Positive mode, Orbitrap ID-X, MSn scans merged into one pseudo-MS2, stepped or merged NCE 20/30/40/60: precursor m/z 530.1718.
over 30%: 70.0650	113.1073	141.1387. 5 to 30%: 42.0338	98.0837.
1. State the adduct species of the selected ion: [M+H]+
2. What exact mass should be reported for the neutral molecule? 529.1647
3. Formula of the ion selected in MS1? C26H30Cl2N5O3+
4. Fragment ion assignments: 141.1387 C8H17N2+, 113.1073 C6H13N2+, 98.0837 C5H10N2+, 70.0650 C4H8N+, 42.0338 C2H4N+
5. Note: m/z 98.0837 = C5H10N2+
6. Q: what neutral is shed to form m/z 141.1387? C18H13Cl2N3O3
7. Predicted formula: C26H29Cl2N5O3
8. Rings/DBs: 14
9. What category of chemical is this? Aminoquinolines and derivatives
10. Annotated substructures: methoxy, tertiary amine, aniline nitrogen, nitrile, benzene ring, pyridine, piperazine
11. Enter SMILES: COc1cc(Nc2c(C#N)cnc3cc(OCCCN4CCN(C)CC4)c(OC)cc23)c(Cl)cc1Cl
12. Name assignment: Bosutinib
